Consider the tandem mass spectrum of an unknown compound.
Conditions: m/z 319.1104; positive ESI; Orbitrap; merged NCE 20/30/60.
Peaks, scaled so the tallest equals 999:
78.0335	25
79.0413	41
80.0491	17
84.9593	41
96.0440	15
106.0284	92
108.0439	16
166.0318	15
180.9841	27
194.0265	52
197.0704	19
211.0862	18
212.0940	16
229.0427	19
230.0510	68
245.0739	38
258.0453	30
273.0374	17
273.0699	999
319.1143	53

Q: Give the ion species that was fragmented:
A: [M+H]+
Q: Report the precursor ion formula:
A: C16H19N2O3S+
Q: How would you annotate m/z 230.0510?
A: C12H10N2OS+
Q: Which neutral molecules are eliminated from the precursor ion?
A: C2H6O (ethanol) to 273.0699
Q: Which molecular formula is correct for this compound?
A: C16H18N2O3S
Q: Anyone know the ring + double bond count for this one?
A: 9
Q: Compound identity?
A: GNF-Pf-1575
Q: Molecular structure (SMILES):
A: c1(C(=O)OCC)c(NC(=O)c2cccnc2)sc(C)c1CC
